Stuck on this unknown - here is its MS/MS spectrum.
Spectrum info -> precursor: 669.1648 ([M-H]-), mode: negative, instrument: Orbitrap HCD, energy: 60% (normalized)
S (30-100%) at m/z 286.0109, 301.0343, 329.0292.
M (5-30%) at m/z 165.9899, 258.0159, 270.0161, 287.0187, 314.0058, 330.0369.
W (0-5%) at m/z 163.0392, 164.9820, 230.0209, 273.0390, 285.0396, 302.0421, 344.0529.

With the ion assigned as [M-H]-, the free molecule has mass 669.1648 + 1.0073 = 670.1721.
Formula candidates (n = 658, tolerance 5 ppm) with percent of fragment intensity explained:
C28H33Cl2FN6O8 0.0 ppm, 100%
C33H34O13S +0.1 ppm, 100%
C29H36ClF4O9P -0.1 ppm, 100%
C35H31FN4O5S2 +0.1 ppm, 100%
C29H34O18 -3.6 ppm, 100%
Candidate C29H34O18 preferred (-3.6 ppm, RDBE 13); candidates such as C33H34O13S achieve the same coverage only with more heteroatom kinds.
My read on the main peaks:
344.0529 C17H12O8-, loss of C12H21O10
330.0369 C16H10O8-, loss of C13H23O10
329.0292 C16H9O8-, loss of C13H24O10
302.0421 C15H10O7-, loss of C14H23O11
301.0343 C15H9O7-, loss of C14H24O11
287.0187 C14H7O7-, loss of C15H26O11
286.0109 C14H6O7-, loss of C15H27O11
285.0396 C15H9O6-, loss of C14H24O12
258.0159 C13H6O6-, loss of C16H27O12
Classify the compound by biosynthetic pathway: Shikimates and Phenylpropanoids > Flavonoids
This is Limocitrin 3-O-sophoroside (C29H34O18): COc1cc(-c2oc3c(OC)c(O)cc(O)c3c(=O)c2OC2OC(CO)C(O)C(O)C2OC2OC(CO)C(O)C(O)C2O)ccc1O
